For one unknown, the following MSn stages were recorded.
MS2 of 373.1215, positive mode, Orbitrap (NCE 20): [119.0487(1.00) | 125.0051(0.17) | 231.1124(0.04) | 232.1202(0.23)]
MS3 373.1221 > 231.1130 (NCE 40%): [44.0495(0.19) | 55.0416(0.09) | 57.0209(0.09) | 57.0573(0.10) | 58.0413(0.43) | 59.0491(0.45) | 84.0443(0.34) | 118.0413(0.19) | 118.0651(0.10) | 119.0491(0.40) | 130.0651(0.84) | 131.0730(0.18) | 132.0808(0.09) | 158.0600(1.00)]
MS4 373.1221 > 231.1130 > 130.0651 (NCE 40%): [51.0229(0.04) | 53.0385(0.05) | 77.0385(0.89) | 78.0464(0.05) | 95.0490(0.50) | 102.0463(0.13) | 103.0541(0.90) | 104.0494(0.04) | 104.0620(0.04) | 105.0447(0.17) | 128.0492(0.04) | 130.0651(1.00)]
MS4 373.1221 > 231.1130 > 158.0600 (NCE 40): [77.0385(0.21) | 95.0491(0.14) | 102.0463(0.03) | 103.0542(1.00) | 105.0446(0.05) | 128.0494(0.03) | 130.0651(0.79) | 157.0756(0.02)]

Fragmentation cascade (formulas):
C19H21N2O4S+ -(C6H6O2S)-> C13H15N2O2+ -(C4H7NO2)-> C9H8N+
C19H21N2O4S+ -(C6H6O2S)-> C13H15N2O2+ -(C3H7NO)-> C10H8NO+
- Ionization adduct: [M+H]+
- What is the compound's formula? C19H20N2O4S
- Suggested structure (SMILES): COCCNc1oc(-c2ccccc2C)nc1S(=O)(=O)c1ccccc1
